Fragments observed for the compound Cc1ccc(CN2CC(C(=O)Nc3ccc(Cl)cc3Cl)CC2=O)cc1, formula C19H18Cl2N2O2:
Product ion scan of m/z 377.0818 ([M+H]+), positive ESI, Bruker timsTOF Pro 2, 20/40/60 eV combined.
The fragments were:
77.0388	6	C6H5+
79.0544	6	C6H7+
103.0545	5	C8H7+
105.0702	100	C8H9+
Collision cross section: 191.9
